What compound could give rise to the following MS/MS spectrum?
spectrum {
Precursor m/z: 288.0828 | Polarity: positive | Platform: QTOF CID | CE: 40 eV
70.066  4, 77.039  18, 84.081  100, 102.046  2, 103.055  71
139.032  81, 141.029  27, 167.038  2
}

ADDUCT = [M+H]+
NEUTRAL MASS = 287.0747
DIAGNOSTIC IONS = 84.081 = tetrahydropyridinium (piperidine type), 77.039 = phenyl
FORMULA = C13H18ClNO2S
GROUPS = sulfonamide; benzene ring; piperidine; aryl chloride
SMILES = C1CCCCN1S(=O)(=O)c1cc(C)c(Cl)cc1C
